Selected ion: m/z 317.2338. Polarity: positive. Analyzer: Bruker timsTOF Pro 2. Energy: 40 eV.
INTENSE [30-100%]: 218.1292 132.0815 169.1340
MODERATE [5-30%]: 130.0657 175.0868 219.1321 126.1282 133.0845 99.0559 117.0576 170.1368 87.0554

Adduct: [M+H]+
Neutral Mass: 316.2263
Formula: C18H28N4O
Smiles: CC1CCN(CCNC(=O)N2CCCC2c2cccnc2)CC1
